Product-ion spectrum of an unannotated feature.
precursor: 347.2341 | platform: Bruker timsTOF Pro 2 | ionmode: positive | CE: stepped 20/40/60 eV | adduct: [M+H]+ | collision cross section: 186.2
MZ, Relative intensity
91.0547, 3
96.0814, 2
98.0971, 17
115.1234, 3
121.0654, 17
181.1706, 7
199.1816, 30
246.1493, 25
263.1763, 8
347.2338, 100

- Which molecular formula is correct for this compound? C20H30N2O3
- Proposed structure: c1c(CC(=O)N2CCCC(CNC(=O)C(C)(C)C)C2)cccc1OC
